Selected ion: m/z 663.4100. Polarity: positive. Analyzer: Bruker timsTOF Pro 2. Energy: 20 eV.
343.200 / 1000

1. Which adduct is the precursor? [2M+Na]+
2. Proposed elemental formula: C18H28N2O3
3. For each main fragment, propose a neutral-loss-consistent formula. 343.200 C18H28N2NaO3+
4. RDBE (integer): 6
